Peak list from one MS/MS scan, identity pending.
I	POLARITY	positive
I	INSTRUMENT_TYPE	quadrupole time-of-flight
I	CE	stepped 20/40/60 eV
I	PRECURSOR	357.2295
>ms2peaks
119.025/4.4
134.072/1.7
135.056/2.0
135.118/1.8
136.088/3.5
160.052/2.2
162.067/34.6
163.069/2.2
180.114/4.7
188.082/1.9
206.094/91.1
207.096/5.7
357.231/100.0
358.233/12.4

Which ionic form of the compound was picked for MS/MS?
[M+H]+
Mass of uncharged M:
356.2212
Identify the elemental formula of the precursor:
C20H29N4O2+
Major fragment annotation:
206.094 C10H12N3O2+, 180.114 C9H14N3O+, 162.067 C8H8N3O+, 136.088 C7H10N3+, 119.025 C6H3N2O+
Assigned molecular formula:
C20H28N4O2
What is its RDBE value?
9
Structural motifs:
aniline nitrogen; urea; pyridine; morpholine
Output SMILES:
O=C(Nc1ccc(N2CCOCC2)nc1)NC12CC3CC(CC(C3)C1)C2
